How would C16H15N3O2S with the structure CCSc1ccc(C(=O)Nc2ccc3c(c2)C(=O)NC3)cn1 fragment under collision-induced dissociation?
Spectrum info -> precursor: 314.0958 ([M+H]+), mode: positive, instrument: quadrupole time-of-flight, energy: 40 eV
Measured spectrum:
106.066 (8, C7H8N+), 110.006 (20, C5H4NS+), 112.022 (2, C5H6NS+), 131.061 (3, C8H7N2+), 132.045 (5, C8H6NO+), 138.001 (100, C6H4NOS+), 147.056 (5, C8H7N2O+), 149.072 (19, C8H9N2O+), 166.033 (40, C8H8NOS+), 175.051 (6, C9H7N2O2+), 209.072 (3, C13H9N2O+), 252.077 (3, C14H10N3O2+), 286.065 (20, C14H12N3O2S+), 314.096 (9, C16H16N3O2S+)
Collision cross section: 177.8
